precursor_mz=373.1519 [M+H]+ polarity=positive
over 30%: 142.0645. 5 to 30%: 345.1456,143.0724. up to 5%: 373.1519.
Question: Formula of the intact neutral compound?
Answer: C19H16N8O
Question: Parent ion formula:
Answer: C19H17N8O+
Question: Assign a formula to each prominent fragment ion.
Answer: 143.0724 C10H9N+; 142.0645 C10H8N+
Question: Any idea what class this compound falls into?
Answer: Quinolines and derivatives
Question: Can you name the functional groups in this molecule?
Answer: alcohol, benzene ring, pyridine, pyrazole
Question: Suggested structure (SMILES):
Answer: OCCn1cc(-c2cnc3nnn(Cc4ccc5ncccc5c4)c3n2)cn1
Question: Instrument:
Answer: Orbitrap ID-X
Question: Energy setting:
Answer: NCE 15
